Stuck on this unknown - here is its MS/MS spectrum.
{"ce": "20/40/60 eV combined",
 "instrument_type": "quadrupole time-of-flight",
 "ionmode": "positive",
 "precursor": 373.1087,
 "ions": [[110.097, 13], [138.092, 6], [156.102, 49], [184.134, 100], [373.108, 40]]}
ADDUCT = [M+H]+
NEUTRAL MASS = 372.1007
PRECURSOR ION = C17H23Cl2N2O3+
FRAGMENTS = 184.134 C10H18NO2+; 156.102 C8H14NO2+; 110.097 C7H12N+
FORMULA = C17H22Cl2N2O3
RDBE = 7
GROUPS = ester; amide; tertiary amine; benzene ring; piperidine; aryl chloride
SMILES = CCOC(=O)C1CCCN(C(C)C(=O)Nc2cc(Cl)ccc2Cl)C1
